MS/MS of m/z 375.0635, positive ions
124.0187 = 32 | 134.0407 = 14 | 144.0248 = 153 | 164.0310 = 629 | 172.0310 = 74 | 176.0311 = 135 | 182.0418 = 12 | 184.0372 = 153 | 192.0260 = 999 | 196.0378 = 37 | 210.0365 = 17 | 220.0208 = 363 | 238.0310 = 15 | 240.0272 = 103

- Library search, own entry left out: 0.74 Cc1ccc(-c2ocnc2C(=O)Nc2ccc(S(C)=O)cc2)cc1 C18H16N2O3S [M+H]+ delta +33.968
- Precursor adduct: [M+H]+
- Candidate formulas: C11H12F5N4O3P (-1.3 ppm), C9H15F5N2O6S (-2.3 ppm), C15H13F3N2O4S (+3.8 ppm), C10H17ClF5N2O3P (-6.2 ppm), C18H10N6O2S (-6.3 ppm); 185 CHNOPSFCl formulas within 10 ppm
- Which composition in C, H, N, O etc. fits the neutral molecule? C15H13F3N2O4S
- Write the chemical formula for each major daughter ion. 240.0272 C11H5F3NO2+, 220.0208 C11H4F2NO2+, 196.0378 C10H5F3N+, 192.0260 C10H4F2NO+, 184.0372 C9H5F3N+, 176.0311 C10H4F2N+, 164.0310 C9H4F2N+, 124.0187 C9H2N+
- Suggested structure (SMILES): O=C(c1cc2cccc(C(F)(F)F)c2[nH]c1=O)N1CCS(=O)(=O)CC1
- Name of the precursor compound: 4-[2-oxo-8-(trifluoromethyl)-1,2-dihydroquinoline-3-carbonyl]-1lambda6-thiomorpholine-1,1-dione
- MS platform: Bruker timsTOF Pro 2
- Energy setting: 60 eV
